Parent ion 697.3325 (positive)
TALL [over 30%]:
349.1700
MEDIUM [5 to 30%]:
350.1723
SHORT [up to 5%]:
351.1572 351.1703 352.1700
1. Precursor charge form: [2M+H]+
2. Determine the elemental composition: C17H24N4O2S
3. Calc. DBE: 8
4. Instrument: Bruker timsTOF Pro 2
5. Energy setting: 40 eV
6. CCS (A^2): 247.1
